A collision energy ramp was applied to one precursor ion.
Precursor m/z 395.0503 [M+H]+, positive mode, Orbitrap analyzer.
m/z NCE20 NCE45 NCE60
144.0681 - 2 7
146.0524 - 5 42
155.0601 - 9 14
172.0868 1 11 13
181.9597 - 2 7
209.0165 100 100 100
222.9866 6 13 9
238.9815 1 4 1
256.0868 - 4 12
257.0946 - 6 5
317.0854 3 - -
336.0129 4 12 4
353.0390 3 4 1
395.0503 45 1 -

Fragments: 336.0129 C17H11BrN3+; 256.0868 C17H10N3+; 222.9866 C9H8BrN2+; 172.0868 C10H10N3+; 155.0601 C10H7N2+
Formula: C19H15BrN4O
Smiles: CC(=O)N1N=C(c2ccc(Br)cc2)CC1c1ccc2nccnc2c1
